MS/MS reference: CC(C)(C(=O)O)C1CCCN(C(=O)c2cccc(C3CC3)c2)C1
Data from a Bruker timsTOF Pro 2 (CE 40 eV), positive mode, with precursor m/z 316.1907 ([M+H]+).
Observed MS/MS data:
91.0547 <7>
115.0547 <17>
117.0703 <17>
145.0653 <100>
